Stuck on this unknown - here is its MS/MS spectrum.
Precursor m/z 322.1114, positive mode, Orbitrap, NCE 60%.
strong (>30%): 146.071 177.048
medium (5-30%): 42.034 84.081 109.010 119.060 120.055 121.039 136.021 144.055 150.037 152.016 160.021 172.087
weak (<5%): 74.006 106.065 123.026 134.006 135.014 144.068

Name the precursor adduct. [M+H]+. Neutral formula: C17H15N5S. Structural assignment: N#Cc1cccc(N2CCN(c3nsc4ccccc34)CC2)n1.
